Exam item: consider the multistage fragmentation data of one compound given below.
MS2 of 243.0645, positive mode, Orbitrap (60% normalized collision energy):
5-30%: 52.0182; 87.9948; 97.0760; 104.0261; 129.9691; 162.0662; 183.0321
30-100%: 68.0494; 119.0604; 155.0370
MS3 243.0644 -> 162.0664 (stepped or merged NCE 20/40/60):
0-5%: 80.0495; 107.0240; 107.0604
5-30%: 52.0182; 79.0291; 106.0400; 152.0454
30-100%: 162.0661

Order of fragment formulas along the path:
C9H12ClN4O2+ -(CH4ClNO)-> C8H8N3O+
Which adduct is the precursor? [M+H]+. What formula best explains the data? C9H11ClN4O2. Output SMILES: N=C1CCCN1Cc1nc(O)nc(O)c1Cl. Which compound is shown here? Tipiracil.
